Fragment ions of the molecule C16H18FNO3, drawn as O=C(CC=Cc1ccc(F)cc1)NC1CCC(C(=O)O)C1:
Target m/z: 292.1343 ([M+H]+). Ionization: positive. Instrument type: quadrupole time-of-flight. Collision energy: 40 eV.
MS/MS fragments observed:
109.045	6	C7H6F+
112.076	100	C6H10NO+
115.055	24	C9H7+
130.087	5	C6H12NO2+
133.045	12	C9H6F+
135.061	88	C9H8F+
145.045	18	C10H6F+
163.056	10	C10H8FO+
CCS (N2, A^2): 172.2
